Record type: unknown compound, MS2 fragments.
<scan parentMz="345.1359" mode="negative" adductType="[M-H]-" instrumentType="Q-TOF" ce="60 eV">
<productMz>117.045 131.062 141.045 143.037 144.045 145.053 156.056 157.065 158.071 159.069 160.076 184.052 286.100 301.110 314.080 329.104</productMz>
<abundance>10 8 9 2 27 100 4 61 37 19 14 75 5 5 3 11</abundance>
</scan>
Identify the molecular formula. C20H18N4O2. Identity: N-[4-(1H-imidazol-4-yl)phenyl]-3,3-dimethyl-2-oxo-2,3-dihydro-1H-indole-5-carboxamide. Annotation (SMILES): CC1(C)C(=O)Nc2ccc(C(=O)Nc3ccc(-c4c[nH]cn4)cc3)cc21.
